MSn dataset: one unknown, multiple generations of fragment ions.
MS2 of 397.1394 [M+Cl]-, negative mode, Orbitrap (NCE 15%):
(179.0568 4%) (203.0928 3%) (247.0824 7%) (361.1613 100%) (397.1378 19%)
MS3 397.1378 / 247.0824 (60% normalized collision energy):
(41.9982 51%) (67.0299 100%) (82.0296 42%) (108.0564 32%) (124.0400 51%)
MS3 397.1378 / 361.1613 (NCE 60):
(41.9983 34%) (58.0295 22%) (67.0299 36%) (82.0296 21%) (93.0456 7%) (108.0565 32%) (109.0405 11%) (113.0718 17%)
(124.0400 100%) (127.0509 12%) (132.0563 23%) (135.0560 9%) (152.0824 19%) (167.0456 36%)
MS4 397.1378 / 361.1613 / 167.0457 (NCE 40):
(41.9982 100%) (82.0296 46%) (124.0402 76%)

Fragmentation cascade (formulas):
C16H22ClN6O4-, minus C5H11ClN2O gives C11H11N4O3-
C16H22ClN6O4-, minus ClH gives C16H21N6O4-, minus C9H14N4O gives C7H7N2O3-
Question: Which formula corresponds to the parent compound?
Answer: C16H22N6O4
Question: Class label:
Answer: Amino acids, peptides, and analogues
Question: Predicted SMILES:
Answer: NC(=O)C1CCCN1C(=O)C(Cc1cnc[nH]1)NC(=O)C1CCC(=O)N1
Question: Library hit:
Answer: protirelin
